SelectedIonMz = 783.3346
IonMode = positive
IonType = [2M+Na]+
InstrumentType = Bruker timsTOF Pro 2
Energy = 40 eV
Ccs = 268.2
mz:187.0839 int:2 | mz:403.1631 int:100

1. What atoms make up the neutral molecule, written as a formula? C22H24N2O4
2. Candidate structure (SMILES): COc1ccc2c(c1)C1(CCO2)CC1C(=O)NC(C)(C(N)=O)c1ccccc1
